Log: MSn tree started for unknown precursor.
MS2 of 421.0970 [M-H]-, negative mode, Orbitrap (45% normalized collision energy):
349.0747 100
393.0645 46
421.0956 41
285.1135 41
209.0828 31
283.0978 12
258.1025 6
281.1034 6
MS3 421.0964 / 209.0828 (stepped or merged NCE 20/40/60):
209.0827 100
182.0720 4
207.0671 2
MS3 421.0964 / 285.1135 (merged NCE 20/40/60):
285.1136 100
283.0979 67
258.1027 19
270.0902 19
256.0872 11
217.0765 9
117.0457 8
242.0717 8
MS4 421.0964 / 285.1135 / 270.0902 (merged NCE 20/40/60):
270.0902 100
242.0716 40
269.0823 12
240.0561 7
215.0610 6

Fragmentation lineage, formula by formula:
C21H17N4O4S-, minus C9H8O4S gives C12H9N4-
{"formula": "C21H18N4O4S", "class": "Bipyridines and oligopyridines", "smiles": "CCOC(=O)c1cnc2ccc(-c3cncc(NS(=O)(=O)c4ccccc4)c3)cn12"}
